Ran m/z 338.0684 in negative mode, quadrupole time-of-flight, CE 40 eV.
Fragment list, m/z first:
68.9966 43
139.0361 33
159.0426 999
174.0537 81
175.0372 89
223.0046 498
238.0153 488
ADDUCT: [M-H]-
FORMULA: C13H16F3NO4S
SMILES: CC(C)C(NS(=O)(=O)c1ccc(CC(F)(F)F)cc1)C(=O)O
